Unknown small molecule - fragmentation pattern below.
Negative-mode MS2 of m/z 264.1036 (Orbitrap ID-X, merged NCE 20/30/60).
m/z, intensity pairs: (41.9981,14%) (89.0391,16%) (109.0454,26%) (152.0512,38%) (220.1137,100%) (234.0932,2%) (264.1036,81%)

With [M-H]- as the ion type, we get M = 264.1036 + 1.0073 = 265.1109.
Only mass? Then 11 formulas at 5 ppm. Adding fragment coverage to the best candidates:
C8H17FN5O2P +1.8 ppm, 48%
C14H16FNO3 -2.1 ppm, 100%
C7H13F2N7O2 +3.8 ppm, 48%
C7H16FN7OS -4.6 ppm, 30%
The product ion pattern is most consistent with C14H16FNO3 (mass error -2.1 ppm, RDBE 7).
Peak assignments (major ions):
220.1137 C13H15FNO-, loss of carbon dioxide (CO2)
152.0512 C8H7FNO-, loss of C6H8O2
109.0454 C7H6F-, loss of C7H9NO3
89.0391 C7H5-, loss of C7H10FNO3
41.9981 CNO-, loss of C13H15FO2; cyanate
Conclusion: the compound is Cc1ccc(C(=O)N2CCC(C)(C(=O)O)C2)cc1F, formula C14H16FNO3.
